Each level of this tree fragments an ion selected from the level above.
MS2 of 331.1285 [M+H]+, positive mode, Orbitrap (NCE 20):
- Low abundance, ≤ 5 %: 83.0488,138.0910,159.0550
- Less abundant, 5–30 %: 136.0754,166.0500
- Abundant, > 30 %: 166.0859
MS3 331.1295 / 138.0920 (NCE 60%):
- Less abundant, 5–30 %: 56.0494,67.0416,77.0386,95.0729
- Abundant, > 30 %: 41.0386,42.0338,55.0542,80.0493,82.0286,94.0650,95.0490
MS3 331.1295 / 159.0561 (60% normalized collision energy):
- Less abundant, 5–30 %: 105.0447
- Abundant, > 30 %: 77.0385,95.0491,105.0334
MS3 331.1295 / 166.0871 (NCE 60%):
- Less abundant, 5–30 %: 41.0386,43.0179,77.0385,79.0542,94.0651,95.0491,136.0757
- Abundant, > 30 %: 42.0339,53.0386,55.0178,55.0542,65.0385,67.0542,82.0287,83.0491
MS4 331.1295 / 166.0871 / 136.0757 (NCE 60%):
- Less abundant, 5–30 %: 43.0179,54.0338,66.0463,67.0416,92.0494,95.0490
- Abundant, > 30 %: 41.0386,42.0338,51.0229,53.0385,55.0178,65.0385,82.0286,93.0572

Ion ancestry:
C17H19N2O5+, minus C9H7NO4 gives C8H12NO+
C17H19N2O5+, minus C8H12O4 gives C9H7N2O+
C17H19N2O5+, minus C8H7NO3 gives C9H12NO2+, minus CH2O gives C8H10NO+
Identify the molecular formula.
C17H18N2O5
Structure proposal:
Cc1cc(C2(NC(=O)c3cccc(C(=O)O)c3)CCOCC2)on1
